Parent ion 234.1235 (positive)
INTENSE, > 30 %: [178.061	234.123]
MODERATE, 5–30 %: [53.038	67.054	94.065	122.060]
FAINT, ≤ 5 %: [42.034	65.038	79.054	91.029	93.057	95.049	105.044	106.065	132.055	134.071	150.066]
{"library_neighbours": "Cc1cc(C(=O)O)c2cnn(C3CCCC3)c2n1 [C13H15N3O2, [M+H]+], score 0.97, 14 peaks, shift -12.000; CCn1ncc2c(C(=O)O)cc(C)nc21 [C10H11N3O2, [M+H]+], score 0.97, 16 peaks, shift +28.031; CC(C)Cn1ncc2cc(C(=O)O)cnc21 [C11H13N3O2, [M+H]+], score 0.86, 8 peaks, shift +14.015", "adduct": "[M+H]+", "candidate_formulas": "C12H15N3O2 (-0.9 ppm), C7H16ClN7 (+2.8 ppm), C7H15F4N3O (+4.7 ppm)", "formula": "C12H15N3O2", "fragments": "178.061 C8H8N3O2+", "smiles": "CC(CC)n1ncc2c(C(=O)O)cc(C)nc21", "instrument": "Orbitrap ID-X", "collision_energy": "merged NCE 20/30/60"}
